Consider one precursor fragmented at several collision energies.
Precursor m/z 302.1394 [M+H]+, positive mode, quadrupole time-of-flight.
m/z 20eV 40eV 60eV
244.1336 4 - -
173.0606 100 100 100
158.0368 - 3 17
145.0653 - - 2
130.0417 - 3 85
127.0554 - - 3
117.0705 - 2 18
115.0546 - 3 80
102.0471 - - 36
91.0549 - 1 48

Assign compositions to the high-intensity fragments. 173.0606 C11H9O2+; 158.0368 C10H6O2+; 130.0417 C9H6O+; 117.0705 C9H9+; 115.0546 C9H7+; 102.0471 C8H6+; 91.0549 C7H7+
Empirical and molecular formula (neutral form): C17H19NO4
Proposed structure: c12cc(CC)ccc1occ2C(=O)NC1C(=O)OCC1(C)C
